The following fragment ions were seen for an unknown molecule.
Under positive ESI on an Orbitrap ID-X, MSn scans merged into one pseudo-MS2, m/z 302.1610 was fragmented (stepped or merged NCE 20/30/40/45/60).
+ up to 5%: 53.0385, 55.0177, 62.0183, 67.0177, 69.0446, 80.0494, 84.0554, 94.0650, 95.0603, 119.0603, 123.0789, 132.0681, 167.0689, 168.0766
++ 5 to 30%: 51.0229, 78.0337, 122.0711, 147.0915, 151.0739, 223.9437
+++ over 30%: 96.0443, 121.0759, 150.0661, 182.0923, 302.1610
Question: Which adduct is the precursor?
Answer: [M+H]+
Question: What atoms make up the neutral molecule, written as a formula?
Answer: C15H19N5O2
Question: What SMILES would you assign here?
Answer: O(C)Cc1cc(=O)nc(N2CCN(c3ccccn3)CC2)[nH]1
